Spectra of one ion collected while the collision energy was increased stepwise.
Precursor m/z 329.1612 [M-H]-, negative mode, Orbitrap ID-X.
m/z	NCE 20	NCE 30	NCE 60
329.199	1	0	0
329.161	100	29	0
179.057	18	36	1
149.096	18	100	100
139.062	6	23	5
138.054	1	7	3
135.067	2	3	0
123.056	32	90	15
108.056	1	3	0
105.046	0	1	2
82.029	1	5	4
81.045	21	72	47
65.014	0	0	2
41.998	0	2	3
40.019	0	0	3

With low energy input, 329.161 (C17H21N4O3-) is the prominent product ion; with high energy input, 149.096 (C10H13O-) is.
Question: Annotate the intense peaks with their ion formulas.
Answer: 179.057 C7H7N4O2-; 149.096 C10H13O-; 139.062 C5H7N4O-; 81.045 C4H5N2-
Question: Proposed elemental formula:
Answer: C17H22N4O3
Question: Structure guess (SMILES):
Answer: Cc1ccc(C(C)C)c(OCC(=O)NNC(=O)c2cc(C)[nH]n2)c1
